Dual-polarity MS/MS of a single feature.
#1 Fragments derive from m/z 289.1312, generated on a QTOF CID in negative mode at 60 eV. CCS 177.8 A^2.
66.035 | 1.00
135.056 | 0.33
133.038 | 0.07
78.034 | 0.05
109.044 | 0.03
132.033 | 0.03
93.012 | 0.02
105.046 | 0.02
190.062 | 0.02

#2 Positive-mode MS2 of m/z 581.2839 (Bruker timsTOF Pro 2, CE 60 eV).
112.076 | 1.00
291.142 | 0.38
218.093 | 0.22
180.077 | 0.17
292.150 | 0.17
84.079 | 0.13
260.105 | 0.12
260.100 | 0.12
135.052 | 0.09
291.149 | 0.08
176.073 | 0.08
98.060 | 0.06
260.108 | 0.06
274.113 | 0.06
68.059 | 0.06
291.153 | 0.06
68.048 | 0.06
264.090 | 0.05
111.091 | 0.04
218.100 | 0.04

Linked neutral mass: 290.1385 from 289.1312 as [M-H]-; 290.1383 from 581.2839 as [2M+H]+
Q: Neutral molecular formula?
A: C14H18N4O3
Q: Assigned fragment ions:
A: from the [M-H]- precursor, 135.056 C7H7N2O-; 78.034 C5H4N-; 66.035 C4H4N-
Q: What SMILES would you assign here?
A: CN1C(=O)CCC1CNC(=O)c1cc(=O)[nH]c(C2CC2)n1
